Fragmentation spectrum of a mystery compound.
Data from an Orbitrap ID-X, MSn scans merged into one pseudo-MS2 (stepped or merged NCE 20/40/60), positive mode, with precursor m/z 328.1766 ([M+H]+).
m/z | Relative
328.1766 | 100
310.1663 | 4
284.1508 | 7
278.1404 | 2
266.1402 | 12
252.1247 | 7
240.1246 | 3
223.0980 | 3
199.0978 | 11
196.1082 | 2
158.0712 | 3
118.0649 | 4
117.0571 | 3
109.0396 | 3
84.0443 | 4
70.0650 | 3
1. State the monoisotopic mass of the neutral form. 327.1695
2. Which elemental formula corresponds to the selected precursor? C17H22N5O2+
3. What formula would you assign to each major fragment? 284.1508 C15H18N5O+; 266.1402 C15H16N5+; 252.1247 C14H14N5+
4. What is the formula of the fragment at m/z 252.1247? C14H14N5+
5. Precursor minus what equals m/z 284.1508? C2H4O
6. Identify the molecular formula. C17H21N5O2
7. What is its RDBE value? 10
8. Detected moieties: alcohol; benzene ring; pyrimidine
9. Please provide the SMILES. Cc1cccc(-c2nc3nc(C)cc(N(CCO)CCO)n3n2)c1
10. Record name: 2-[(2-HYDROXYETHYL)[5-METHYL-2-(3-METHYLPHENYL)-[1,2,4]TRIAZOLO[1,5-A]PYRIMIDIN-7-YL]AMINO]ETHAN-1-OL
